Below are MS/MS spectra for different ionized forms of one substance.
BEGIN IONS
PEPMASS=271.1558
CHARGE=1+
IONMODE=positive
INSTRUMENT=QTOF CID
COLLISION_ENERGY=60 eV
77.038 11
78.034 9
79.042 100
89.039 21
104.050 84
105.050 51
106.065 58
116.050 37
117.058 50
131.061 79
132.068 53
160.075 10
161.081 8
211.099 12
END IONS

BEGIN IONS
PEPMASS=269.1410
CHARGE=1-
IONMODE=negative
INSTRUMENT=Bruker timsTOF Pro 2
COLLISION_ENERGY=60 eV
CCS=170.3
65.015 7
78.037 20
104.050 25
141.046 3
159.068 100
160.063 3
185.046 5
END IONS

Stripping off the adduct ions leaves 270.1485 from 271.1558 as [M+H]+; 270.1483 from 269.1410 as [M-H]-.
Neutral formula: C15H18N4O. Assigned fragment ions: from the [M-H]- precursor, 185.046 C9H5N4O-, 160.063 C9H8N2O-, 159.068 C8H7N4-, 65.015 C3HN2-. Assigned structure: O=C(CC1CCCC1)Nc1cc(-c2ccncc2)n[nH]1. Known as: 2-cyclopentyl-N-[3-(pyridin-4-yl)-1H-pyrazol-5-yl]acetamide.
